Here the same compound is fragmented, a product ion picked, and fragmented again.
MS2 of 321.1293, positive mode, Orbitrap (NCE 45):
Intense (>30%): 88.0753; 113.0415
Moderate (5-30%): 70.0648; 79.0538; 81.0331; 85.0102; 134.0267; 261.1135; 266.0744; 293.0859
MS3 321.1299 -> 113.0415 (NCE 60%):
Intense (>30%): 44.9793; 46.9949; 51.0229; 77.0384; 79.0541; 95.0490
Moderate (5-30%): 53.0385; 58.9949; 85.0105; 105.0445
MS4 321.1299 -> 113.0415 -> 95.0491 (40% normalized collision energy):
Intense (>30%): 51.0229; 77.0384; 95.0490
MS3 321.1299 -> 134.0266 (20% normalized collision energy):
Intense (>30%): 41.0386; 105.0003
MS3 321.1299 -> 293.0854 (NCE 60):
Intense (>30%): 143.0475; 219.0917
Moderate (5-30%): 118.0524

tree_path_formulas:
C13H25N2O3S2+ -(C7H16N2O3S)-> C6H9S+
C13H25N2O3S2+ -(C9H17NOS)-> C4H8NO2S+
- Name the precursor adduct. [M+H]+
- From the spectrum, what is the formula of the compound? C13H24N2O3S2
- What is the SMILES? O=S(=O)(NCC1(N2CCOCC2)CCSCC1)C1CC1
